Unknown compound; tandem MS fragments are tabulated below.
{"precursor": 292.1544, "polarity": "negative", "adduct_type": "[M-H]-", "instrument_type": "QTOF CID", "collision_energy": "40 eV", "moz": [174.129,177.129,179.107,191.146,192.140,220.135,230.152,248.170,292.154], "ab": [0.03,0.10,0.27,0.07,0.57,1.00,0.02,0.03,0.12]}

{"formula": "C16H23NO4", "rdbe": "6", "groups": "carboxylic acid, amide, alcohol, pyrrolidine", "smiles": "O=C(O)C1CC(O)CN1C(=O)C12CC3CC(CC(C3)C1)C2", "name": "(2S,4R)-1-(adamantane-1-carbonyl)-4-hydroxypyrrolidine-2-carboxylic acid"}
